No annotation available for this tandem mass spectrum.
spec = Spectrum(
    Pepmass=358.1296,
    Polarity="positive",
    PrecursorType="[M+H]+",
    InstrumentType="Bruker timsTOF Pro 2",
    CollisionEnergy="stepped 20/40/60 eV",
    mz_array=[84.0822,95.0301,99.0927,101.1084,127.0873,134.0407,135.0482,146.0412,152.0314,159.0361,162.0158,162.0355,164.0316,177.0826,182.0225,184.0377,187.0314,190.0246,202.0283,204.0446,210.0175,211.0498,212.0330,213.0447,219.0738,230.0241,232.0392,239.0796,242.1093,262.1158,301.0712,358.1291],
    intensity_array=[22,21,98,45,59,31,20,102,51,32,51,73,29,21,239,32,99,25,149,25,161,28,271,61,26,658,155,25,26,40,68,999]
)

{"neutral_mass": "357.1213", "precursor_ion": "C15H16F4N5O+", "fragments": "301.0712 C12H9F4N4O+, 127.0873 C6H11N2O+, 101.1084 C5H13N2+, 99.0927 C5H11N2+", "formula": "C15H15F4N5O", "rdbe": "9", "groups": "amide, secondary amine, benzene ring, piperazine, trifluoromethyl, aryl fluoride", "smiles": "CC1CN(C(=O)c2nnn(-c3cccc(F)c3)c2C(F)(F)F)CCN1"}
